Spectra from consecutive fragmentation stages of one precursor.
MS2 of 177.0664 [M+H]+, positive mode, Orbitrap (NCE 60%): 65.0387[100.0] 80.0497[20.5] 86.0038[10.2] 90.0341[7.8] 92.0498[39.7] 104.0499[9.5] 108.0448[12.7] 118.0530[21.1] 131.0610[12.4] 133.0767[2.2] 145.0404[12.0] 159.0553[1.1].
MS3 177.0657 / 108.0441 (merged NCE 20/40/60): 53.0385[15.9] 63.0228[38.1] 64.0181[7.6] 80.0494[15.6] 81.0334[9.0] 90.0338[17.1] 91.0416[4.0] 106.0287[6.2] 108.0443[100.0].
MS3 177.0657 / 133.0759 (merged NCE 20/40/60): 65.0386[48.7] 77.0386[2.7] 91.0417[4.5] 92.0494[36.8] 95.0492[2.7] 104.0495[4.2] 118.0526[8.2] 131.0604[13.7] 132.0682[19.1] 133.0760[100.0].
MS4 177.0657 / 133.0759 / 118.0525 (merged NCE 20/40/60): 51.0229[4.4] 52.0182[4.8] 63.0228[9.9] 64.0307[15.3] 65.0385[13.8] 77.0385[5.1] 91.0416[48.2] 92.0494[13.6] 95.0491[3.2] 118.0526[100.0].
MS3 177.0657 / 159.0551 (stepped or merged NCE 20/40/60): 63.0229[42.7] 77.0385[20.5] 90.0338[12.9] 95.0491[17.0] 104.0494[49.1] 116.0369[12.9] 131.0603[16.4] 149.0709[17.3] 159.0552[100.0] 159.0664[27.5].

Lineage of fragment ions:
C9H9N2O2+, minus CO2 gives C8H9N2+, minus CH3 gives C7H6N2+
C9H9N2O2+, minus H2O gives C9H7N2O+
formula: C9H8N2O2
smiles: Cc1[nH]nc2ccc(C(=O)O)cc12
